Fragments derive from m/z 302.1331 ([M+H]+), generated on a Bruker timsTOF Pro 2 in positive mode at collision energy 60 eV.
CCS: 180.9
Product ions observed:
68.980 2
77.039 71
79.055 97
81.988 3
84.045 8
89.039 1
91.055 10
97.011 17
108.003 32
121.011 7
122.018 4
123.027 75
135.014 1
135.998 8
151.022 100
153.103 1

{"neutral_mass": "301.1249", "formula": "C16H19N3OS", "precursor_ion": "C16H20N3OS+", "fragments": "151.022 C8H7OS+; 123.027 C7H7S+; 122.018 C7H6S+; 121.011 C7H5S+; 108.003 C6H4S+; 79.055 C6H7+; 77.039 C6H5+", "groups": "amide, thioether, benzene ring, pyrimidine", "smiles": "CSc1ccc(C(=O)Nc2cc(C)nc(C(C)C)n2)cc1"}
